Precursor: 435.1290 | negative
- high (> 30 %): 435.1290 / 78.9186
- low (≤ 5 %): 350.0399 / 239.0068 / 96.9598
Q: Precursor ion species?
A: [M-H]-
Q: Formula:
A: C21H29BrN2O3
Q: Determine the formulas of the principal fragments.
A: 239.0068 C11H12BrO-, 78.9186 Br-
Q: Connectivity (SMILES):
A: CC(C)CN1CC(C(=O)NCC2(c3ccc(Br)cc3)CCOCC2)CC1=O
Q: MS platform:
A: Orbitrap ID-X
Q: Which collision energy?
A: stepped or merged NCE 20/45/60
